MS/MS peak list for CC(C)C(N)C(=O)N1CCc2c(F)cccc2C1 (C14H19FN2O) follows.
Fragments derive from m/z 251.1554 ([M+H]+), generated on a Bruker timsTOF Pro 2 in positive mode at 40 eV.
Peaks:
72.0814 = 175 = C4H10N+ / 115.0547 = 35 = C9H7+ / 117.0588 = 49 / 123.0614 = 145 = C8H8F+ / 132.0816 = 83 / 135.0611 = 100 = C9H8F+ / 152.0879 = 1000 = C9H11FN+ / 160.0570 = 29 = C10H7FN+
Collision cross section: 159.1
